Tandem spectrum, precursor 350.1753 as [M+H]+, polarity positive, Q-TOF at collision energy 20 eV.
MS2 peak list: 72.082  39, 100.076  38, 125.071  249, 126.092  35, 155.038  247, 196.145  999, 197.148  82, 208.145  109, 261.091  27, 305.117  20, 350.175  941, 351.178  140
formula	C17H24ClN5O
smiles	n1ccc(C2C(CNc3nccc(C)c3Cl)OCCN2CC)n1C
